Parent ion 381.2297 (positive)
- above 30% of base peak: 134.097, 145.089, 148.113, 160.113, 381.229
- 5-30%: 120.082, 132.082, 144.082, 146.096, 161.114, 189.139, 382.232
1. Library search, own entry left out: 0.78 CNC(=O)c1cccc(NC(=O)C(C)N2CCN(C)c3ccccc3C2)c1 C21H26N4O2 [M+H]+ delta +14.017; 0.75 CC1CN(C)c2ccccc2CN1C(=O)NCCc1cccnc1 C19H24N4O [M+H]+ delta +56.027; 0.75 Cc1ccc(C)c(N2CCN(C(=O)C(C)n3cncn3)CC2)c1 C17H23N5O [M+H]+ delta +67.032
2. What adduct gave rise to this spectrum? [M+H]+
3. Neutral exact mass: 380.2212
4. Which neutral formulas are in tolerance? C22H28N4O2 (+3.1 ppm), C17H26F2N8 (-6.4 ppm), C16H33ClN4O4 (+8.9 ppm); 41 CHNOPSFCl formulas within 10 ppm
5. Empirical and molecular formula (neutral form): C22H28N4O2
6. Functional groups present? amide; tertiary amine; aniline nitrogen; benzene ring
7. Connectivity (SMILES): CC1CN(C)c2ccccc2CN1CC(=O)Nc1cccc(C(=O)N(C)C)c1
8. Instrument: Bruker timsTOF Pro 2
9. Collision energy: stepped 20/40/60 eV
10. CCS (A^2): 192.6
